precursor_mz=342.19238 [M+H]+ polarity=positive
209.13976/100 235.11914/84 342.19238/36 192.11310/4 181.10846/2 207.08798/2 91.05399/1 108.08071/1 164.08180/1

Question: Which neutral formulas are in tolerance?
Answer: C18H23N5O2 (-0.2 ppm), C18H31NOS2 (+1.2 ppm), C13H24ClN9 (+2.3 ppm); 15 CHNOPSFCl formulas within 5 ppm
Question: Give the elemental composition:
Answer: C18H23N5O2
Question: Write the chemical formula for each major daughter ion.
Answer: 235.11914 C11H15N4O2+, 209.13976 C10H17N4O+, 192.11310 C10H14N3O+
Question: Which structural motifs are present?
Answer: urea, benzene ring, pyrrolidine
Question: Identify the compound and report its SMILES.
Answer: CCOc1nccnc1N1CCC(NC(=O)NCc2ccccc2)C1
Question: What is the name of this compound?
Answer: 1-BENZYL-3-[1-(3-ETHOXYPYRAZIN-2-YL)PYRROLIDIN-3-YL]UREA
Question: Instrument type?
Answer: Orbitrap ID-X
Question: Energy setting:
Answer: NCE 20%
